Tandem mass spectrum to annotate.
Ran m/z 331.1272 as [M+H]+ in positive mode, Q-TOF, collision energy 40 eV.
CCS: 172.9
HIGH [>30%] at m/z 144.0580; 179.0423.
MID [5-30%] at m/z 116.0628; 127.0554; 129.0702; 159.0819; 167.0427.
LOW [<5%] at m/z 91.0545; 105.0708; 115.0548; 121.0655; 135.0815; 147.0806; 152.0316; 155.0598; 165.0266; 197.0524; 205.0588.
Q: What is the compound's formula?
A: C18H16F2N2O2
Q: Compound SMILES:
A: O(C)c1cccc(C2CC(O)CN2c2c(F)cc(C#N)cc2F)c1
